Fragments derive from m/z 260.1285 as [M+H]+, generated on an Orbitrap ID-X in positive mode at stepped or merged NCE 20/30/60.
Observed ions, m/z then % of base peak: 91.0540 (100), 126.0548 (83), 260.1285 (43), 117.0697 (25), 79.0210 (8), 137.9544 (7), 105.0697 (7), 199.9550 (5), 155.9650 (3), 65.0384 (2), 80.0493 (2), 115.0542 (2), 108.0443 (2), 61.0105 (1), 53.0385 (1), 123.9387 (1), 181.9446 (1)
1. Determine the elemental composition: C15H17NO3
2. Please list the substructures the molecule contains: alcohol; benzene ring; pyridine
3. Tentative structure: Cc1c(O)c(=O)ccn1C(CO)Cc1ccccc1
